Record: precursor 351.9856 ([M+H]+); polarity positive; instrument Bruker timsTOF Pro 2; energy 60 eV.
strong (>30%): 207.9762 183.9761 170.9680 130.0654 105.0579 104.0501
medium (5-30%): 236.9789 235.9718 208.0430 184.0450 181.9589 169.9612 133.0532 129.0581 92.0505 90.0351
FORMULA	C11H14BrNO5S
SMILES	C(C)(O)(CNc1c(Br)cccc1S(C)(=O)=O)C(=O)O
NAME	3-[(2-bromo-6-methanesulfonylphenyl)amino]-2-hydroxy-2-methylpropanoic acid
